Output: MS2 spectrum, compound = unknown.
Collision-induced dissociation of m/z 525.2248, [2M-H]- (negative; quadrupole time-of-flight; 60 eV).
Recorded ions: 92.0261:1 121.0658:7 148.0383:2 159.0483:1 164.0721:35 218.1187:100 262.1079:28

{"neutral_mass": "263.1158", "precursor_ion": "C28H33N2O8-", "formula": "C14H17NO4", "rdbe": "7", "groups": "carboxylic acid; amide; benzene ring; pyrrolidine", "smiles": "CCOc1cccc(C(=O)N2CCC(C(=O)O)C2)c1"}
